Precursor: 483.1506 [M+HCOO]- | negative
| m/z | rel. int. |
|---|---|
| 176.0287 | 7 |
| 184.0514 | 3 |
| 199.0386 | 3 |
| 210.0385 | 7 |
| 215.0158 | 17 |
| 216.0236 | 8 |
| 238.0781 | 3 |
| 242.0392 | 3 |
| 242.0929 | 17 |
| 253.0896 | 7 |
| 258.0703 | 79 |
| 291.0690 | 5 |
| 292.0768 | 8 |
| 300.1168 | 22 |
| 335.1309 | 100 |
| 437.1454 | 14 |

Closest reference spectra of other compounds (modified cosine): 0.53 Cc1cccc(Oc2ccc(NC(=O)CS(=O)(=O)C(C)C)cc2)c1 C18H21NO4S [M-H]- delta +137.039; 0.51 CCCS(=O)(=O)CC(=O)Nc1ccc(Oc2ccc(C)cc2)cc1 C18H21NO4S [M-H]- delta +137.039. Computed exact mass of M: 438.1526. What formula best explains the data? C23H23FN4O2S. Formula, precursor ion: C24H24FN4O4S-. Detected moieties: amide, lactam, thioether, benzene ring, aryl fluoride. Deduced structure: C12=NC(C(C)C)C(=O)N1C(SC(CC)C(=O)Nc1ccc(F)cc1)=Nc1ccccc12. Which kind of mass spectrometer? Orbitrap ID-X. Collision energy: merged NCE 15/20/60.
